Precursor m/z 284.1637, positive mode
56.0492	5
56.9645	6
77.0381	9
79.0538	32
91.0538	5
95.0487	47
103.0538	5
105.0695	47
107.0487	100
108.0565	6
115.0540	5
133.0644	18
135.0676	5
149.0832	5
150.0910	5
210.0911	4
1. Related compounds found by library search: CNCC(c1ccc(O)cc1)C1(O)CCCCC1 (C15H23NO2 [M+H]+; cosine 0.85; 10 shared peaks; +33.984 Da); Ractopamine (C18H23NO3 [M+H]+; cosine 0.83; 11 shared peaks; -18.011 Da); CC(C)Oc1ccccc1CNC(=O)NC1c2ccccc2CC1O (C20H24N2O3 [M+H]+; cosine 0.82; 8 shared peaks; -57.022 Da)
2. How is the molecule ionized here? [M+H-H2O]+
3. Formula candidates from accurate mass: C13H24ClN5O (+0.2 ppm), C16H25F2NS (-2.0 ppm), C11H20FN7O2 (+2.4 ppm), C18H23NO3 (-2.7 ppm), C9H25FN5O3P (-3.0 ppm); 10 CHNOPSFCl formulas within 5 ppm
4. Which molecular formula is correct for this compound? C18H23NO3
5. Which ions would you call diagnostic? 91.0538 = benzyl/tropylium, 77.0381 = phenyl
6. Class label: Benzene and substituted derivatives / Phenylpropanes
7. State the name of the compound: isoxsuprine
8. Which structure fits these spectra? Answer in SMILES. C(Oc1ccccc1)C(C)NC(C)C(O)c1ccc(O)cc1
9. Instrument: Orbitrap ID-X
10. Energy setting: NCE 60%
